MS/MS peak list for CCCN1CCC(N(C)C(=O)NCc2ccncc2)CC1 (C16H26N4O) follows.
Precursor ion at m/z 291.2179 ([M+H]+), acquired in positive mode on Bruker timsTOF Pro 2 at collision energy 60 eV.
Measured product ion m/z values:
67.054	33
69.070	86
70.065	109
72.081	99
82.065	122
84.081	746
92.049	64
93.057	161
96.080	130
98.096	414
111.104	48
124.113	144
126.128	999
135.056	117
